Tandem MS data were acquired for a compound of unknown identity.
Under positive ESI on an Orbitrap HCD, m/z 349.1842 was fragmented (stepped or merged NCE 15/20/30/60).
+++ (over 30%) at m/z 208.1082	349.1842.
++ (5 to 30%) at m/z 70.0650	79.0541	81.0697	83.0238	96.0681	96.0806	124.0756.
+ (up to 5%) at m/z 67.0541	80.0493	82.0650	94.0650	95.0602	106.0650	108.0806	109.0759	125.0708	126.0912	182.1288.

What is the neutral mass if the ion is [M+H]+? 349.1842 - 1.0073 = 348.1769 Da.
Accurate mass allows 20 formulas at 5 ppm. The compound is C15H23F3N4O2 (-1.1 ppm, 5 rings plus double bonds).
Top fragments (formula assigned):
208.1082 C10H14N3O2+, loss of C5H10F3N
96.0806 C6H10N+, loss of C9H14F3N3O2
83.0238 C3H3N2O+, loss of C12H21F3N2O
81.0697 C6H9+, loss of C9H15F3N4O2
79.0541 C6H7+, loss of C9H17F3N4O2
Identified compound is 3-[(3-methyl-1,2,4-oxadiazol-5-yl)methyl]-N-[(2S)-1,1,1-trifluoro-3-methylbutan-2-yl]piperidine-1-carboxamide; C15H23F3N4O2; Cc1noc(CC2CCCN(C(=O)NC(C(C)C)C(F)(F)F)C2)n1
